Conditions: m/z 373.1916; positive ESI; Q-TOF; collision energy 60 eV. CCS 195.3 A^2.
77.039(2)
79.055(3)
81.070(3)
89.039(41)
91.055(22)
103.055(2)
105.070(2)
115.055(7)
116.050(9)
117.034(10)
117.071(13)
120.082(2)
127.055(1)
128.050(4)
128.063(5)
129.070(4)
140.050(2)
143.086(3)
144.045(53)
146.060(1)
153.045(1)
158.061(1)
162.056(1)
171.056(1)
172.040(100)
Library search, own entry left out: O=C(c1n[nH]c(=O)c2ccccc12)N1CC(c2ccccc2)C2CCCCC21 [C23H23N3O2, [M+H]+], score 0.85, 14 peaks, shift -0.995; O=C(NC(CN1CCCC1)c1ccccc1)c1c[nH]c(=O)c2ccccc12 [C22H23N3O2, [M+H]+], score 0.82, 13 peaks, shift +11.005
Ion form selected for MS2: [M+H]+
Which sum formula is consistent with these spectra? C24H24N2O2
Can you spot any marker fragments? 91.055 = benzyl/tropylium
Suggested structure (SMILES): O=C(c1c[nH]c(=O)c2ccccc12)N1CC(c2ccccc2)C2CCCCC21
